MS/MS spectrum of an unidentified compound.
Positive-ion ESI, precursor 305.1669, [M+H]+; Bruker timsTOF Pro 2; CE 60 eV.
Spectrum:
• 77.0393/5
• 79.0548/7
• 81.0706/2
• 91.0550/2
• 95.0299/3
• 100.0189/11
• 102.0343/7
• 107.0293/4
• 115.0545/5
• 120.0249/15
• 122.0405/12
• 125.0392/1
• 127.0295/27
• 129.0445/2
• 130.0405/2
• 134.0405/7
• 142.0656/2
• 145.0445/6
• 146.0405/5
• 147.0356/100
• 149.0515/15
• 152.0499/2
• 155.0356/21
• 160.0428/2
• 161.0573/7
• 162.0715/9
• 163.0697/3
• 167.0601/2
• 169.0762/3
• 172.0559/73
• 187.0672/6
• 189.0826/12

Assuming [M+H]+, what neutral mass results? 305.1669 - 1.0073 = 304.1596 Da.
At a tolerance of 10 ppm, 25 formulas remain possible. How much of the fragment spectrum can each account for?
C18H25O2P +1.3 ppm, 41%
C17H21FN2O2 +3.0 ppm, 91%
C12H24N4O3S +8.9 ppm, 73%
C15H29O2PS -9.7 ppm, 36%
m/z 95.0299 cannot arise from C12H24N4O3S, but from C17H21FN2O2 it is readily C6H4F+.
best_formula=C17H21FN2O2 ppm_error=+3.0 rdbe=8
Working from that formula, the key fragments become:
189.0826 C11H10FN2+, loss of C6H12O2
172.0559 C11H7FN+, loss of C6H15NO2
149.0515 C8H6FN2+, loss of C9H16O2
147.0356 C8H4FN2+, loss of C9H18O2
127.0295 C8H3N2+, loss of C9H19FO2
122.0405 C7H5FN+, loss of C10H17NO2
120.0249 C7H3FN+, loss of C10H19NO2
Matched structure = 2-fluoro-6-[2-(4-hydroxy-4-methyloxan-3-yl)pyrrolidin-1-yl]benzonitrile, C17H21FN2O2, c1(N2CCCC2C2COCCC2(C)O)cccc(F)c1C#N
